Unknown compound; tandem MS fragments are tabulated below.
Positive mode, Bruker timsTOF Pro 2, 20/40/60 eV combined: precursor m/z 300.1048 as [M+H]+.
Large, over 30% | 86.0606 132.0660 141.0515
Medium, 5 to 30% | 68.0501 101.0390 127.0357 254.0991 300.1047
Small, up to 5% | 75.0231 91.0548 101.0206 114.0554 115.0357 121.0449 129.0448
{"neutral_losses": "CH2O2 (formic acid (or H2O + CO)) to 254.0991", "formula": "C14H15F2NO4", "groups": "carboxylic acid; amide; alcohol; benzene ring; pyrrolidine; aryl fluoride", "smiles": "C(CC(=O)N1CC(O)CC1C(=O)O)c1ccc(F)c(F)c1"}
